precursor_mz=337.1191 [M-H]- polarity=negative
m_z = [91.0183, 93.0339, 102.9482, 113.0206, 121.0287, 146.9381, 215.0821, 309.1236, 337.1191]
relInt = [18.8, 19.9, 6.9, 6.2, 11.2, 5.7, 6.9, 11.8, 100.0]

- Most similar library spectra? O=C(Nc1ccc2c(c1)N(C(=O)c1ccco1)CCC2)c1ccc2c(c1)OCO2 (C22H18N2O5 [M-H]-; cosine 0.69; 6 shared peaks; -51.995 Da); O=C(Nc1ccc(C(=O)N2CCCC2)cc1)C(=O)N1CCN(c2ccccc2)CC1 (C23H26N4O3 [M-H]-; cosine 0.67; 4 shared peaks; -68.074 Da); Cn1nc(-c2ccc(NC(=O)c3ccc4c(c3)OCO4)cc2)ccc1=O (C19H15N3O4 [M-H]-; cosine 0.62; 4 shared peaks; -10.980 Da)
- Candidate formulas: C9H16F2N8O4 (+0.4 ppm), C19H18N2O4 (-0.8 ppm), C9H22ClF3N6S (-1.0 ppm); 34 CHNOPSFCl formulas within 5 ppm
- Anyone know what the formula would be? C19H18N2O4
- Major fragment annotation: 309.1236 C18H17N2O3-; 93.0339 C6H5O-; 91.0183 C6H3O-
- Top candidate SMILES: Cc1cc(NC(=O)c2ccc3c(c2)OCO3)ccc1N1CCCC1=O
- Instrument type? Orbitrap ID-X
- Which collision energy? NCE 20/45/60 merged
